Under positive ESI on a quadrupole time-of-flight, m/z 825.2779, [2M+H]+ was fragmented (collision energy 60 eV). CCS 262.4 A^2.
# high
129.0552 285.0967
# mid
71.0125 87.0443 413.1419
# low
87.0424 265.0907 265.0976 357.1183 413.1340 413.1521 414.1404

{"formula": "C18H19F3N4O4", "smiles": "O=C(CC1OCCCO1)N1CCC(c2nc(-c3ccccn3)no2)(C(F)(F)F)C1"}
